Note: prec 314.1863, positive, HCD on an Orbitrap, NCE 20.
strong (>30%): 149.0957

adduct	[M+H]+
formula	C18H23N3O2
smiles	COc1c(C)cc(CN(C)C(=O)c2n[nH]c3c2CCC3)cc1C
